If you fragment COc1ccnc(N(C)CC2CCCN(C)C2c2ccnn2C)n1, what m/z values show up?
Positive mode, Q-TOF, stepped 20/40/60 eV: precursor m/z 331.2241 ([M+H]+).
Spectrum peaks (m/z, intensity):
83.0607 6
95.0607 3
109.0401 13
110.0968 11
137.0588 2
152.0824 100
192.1499 4
331.2248 35
Collision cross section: 174.5
